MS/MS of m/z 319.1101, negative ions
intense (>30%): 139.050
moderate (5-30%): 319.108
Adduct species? [M-H]-. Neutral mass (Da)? 320.1172. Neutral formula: C16H17FN2O4. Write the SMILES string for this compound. COC(=O)C1C(c2cccc(F)c2)c2c([nH][nH]c2=O)CC1(C)O. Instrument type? Orbitrap ID-X. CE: NCE 15%.
